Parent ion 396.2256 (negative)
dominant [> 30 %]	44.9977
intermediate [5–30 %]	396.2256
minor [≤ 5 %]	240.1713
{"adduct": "[M+HCOO]-", "formula": "C17H29N5O3", "smiles": "Cc1noc(CCNC(=O)NCC2(N3CCOCC3)CCCCC2)n1", "instrument": "Orbitrap ID-X", "collision_energy": "NCE 15%"}
